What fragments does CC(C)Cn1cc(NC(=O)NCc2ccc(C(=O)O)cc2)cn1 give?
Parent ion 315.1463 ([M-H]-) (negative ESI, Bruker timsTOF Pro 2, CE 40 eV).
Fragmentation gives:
**abundant** 82.0413 [C3H4N3-],106.0669 [C7H8N-],136.0879 [C7H10N3-],138.1038 [C7H12N3-],215.0942 [C11H11N4O-]
**less abundant** 81.0343,94.0417 [C4H4N3-],96.0571 [C4H6N3-],102.0349 [C7H4N-],111.0936 [C6H11N2-],121.0301 [C7H5O2-],121.0765 [C7H9N2-],150.0564 [C8H8NO2-]
**low abundance** 77.0393 [C6H5-],95.0495 [C6H7O-],107.0615 [C6H7N2-],108.0195 [C4H2N3O-],131.0596 [C8H7N2-],132.0450 [C8H6NO-],176.0359 [C9H6NO3-]
Ion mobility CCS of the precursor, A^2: 172.9
